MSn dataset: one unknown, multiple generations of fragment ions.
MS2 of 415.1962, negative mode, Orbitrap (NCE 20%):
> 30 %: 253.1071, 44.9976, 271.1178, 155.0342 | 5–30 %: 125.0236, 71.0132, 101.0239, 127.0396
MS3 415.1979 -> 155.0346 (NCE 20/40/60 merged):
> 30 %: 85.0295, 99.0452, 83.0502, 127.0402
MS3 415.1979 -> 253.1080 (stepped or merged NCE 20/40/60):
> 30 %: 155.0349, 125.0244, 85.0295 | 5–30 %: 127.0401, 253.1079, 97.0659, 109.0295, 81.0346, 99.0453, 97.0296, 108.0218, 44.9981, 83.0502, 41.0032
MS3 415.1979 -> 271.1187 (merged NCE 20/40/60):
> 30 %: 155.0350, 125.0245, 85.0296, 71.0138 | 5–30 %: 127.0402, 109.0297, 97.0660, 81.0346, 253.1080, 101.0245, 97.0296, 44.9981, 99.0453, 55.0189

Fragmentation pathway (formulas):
C20H31O9- -(C13H24O5)-> C7H7O4-
C20H31O9- -(C7H14O4)-> C13H17O5-
C20H31O9- -(C7H12O3)-> C13H19O6-
Which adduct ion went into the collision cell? [M+HCOO]-. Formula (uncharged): C19H30O7. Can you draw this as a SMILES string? O1C2C(C3COC4(CCCCC4)O3)OC(O)C(O)C2OC12CCCCC2.
